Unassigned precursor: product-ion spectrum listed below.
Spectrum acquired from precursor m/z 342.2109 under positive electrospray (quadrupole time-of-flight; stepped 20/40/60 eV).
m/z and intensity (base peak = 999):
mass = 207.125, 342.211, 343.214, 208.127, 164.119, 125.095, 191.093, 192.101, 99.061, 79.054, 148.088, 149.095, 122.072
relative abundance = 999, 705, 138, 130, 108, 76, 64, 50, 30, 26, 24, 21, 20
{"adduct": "[M+H]+", "formula": "C16H25F2N5O", "smiles": "CC(C)c1nnc2n1CC(NC(=O)N1CCC(F)(F)C(C)C1)CC2"}
